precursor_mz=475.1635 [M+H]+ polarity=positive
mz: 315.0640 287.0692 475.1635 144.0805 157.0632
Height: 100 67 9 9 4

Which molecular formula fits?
C25H23ClN6O2
What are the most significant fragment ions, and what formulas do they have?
315.0640 C15H12ClN4O2+, 287.0692 C14H12ClN4O+, 144.0805 C10H10N+
Translate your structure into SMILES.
O=C(CCCc1nnc2c(=O)n(-c3ccc(Cl)cc3)ccn12)NCCc1c[nH]c2ccccc12
Title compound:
4-[7-(4-CHLOROPHENYL)-8-OXO-7H,8H-[1,2,4]TRIAZOLO[4,3-A]PYRAZIN-3-YL]-N-[2-(1H-INDOL-3-YL)ETHYL]BUTANAMIDE
Instrument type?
Orbitrap ID-X
CE:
stepped or merged NCE 20/30/60
